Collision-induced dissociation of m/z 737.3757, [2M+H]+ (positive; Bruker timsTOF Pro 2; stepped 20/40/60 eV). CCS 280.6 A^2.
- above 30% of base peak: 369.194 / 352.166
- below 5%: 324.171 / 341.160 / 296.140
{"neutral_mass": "368.1848", "formula": "C20H24N4O3", "fragments": "369.194 C20H25N4O3+, 352.166 C20H22N3O3+, 341.160 C18H21N4O3+, 324.171 C19H22N3O2+", "groups": "amide; aniline nitrogen; benzene ring; piperidine", "smiles": "NC(=O)c1ccc(NC(=O)c2coc(C3CCC3)n2)cc1N1CCCCC1"}
